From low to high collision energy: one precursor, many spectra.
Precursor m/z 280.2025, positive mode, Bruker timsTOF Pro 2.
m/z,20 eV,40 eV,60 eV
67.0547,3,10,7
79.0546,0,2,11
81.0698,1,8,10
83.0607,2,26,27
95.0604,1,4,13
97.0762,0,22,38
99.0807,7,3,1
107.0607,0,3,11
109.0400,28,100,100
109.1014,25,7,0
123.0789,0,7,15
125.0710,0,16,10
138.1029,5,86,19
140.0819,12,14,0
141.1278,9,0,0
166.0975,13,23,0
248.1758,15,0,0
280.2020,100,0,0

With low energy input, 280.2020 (C15H26N3O2+) is the prominent product ion; with high energy input, 109.0400 (C5H5N2O+) is.
- Which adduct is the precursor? [M+H]+
- Assign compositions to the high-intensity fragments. 248.1758 C14H22N3O+, 166.0975 C8H12N3O+, 140.0819 C6H10N3O+, 138.1029 C7H12N3+, 109.1014 C8H13+, 109.0400 C5H5N2O+, 83.0607 C4H7N2+, 79.0546 C6H7+
- Neutral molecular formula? C15H25N3O2
- Structure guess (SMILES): CCC1(CC)C(OC)CC1N(C)C(=O)c1ccnn1C
